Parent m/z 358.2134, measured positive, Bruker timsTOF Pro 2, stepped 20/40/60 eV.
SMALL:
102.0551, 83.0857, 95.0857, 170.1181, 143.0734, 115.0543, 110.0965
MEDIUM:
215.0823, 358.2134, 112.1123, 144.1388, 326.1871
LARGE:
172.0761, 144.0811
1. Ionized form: [M+H]+
2. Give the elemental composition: C20H27N3O3
3. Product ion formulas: 326.1871 C19H24N3O2+, 215.0823 C12H11N2O2+, 172.0761 C11H10NO+, 144.1388 C8H18NO+, 144.0811 C10H10N+, 112.1123 C7H14N+, 83.0857 C6H11+
4. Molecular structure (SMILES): COC1(C)CCCN(C(=O)NCc2cc3ccccc3n(C)c2=O)CC1
